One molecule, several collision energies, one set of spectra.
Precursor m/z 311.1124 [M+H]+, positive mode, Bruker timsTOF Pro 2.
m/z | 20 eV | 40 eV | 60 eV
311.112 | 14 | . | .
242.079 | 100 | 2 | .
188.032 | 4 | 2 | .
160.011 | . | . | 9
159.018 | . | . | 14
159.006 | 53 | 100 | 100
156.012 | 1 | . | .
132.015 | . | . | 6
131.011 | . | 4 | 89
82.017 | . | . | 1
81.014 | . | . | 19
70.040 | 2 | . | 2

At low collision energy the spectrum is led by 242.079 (C12H11F3NO+); at high energy, 159.006 (C7H2F3O+) takes over.
Key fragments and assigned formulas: 242.079 C12H11F3NO+; 159.006 C7H2F3O+; 131.011 C6H2F3+. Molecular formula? C14H13F3N4O. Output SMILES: O=C(c1ccc(F)c(F)c1F)N1CCC(n2ccnn2)CC1.
